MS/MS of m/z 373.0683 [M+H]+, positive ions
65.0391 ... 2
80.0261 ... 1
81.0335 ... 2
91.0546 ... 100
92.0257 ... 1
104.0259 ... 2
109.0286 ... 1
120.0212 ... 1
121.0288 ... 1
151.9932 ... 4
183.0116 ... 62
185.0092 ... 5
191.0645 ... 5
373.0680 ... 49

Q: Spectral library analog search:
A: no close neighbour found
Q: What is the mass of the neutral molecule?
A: 372.0602
Q: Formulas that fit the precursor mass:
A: C18H16N2O3S2 (+2.1 ppm), C14H16N2O8S (-4.6 ppm), C20H17ClO3S (+6.3 ppm), C16H7F3N6O2 (+7.4 ppm); 178 CHNOPSFCl formulas within 10 ppm
Q: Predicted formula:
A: C18H16N2O3S2
Q: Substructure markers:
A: 91.0546 = benzyl/tropylium
Q: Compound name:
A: N-(3-benzyl-2,3-dihydro-1,3-thiazol-2-ylidene)-2-methanesulfonylbenzamide
Q: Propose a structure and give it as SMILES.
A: CS(=O)(=O)c1ccccc1C(=O)N=c1sccn1Cc1ccccc1
Q: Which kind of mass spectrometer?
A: Bruker timsTOF Pro 2
Q: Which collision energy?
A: 20/40/60 eV combined
Q: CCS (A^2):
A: 178.6
